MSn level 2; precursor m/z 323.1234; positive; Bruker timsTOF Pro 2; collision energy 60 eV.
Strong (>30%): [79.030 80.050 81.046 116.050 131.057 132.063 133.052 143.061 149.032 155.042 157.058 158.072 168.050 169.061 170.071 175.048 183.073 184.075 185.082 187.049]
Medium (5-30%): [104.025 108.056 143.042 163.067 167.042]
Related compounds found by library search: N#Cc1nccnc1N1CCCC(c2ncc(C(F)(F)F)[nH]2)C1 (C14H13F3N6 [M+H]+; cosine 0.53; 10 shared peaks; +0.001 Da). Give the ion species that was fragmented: [M+H]+. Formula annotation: C14H13F3N6. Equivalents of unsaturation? 10. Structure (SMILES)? N#Cc1nccnc1N1CCC(c2nc(C(F)(F)F)c[nH]2)CC1.
